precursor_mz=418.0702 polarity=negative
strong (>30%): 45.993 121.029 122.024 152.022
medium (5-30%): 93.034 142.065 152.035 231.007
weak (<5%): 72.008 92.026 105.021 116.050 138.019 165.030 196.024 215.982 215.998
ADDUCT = [M-H]-
FORMULA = C18H17N3O7S
SMILES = COc1ccc(S(=O)(=O)NC(Cc2c[nH]c3ccccc23)C(=O)O)cc1[N+](=O)[O-]
INSTRUMENT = Orbitrap ID-X
COLLISION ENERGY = NCE 60
